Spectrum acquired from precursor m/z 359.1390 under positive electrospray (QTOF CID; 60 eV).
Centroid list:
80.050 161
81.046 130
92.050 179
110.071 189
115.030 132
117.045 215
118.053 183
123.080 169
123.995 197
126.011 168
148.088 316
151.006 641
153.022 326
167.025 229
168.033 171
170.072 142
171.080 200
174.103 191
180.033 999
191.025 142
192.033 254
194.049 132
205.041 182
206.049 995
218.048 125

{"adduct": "[M+H]+", "formula": "C17H19ClN6O", "smiles": "Cc1c(Cl)cnc(NCC2CCC(c3nc(C4CC4)n[nH]3)O2)c1C#N"}
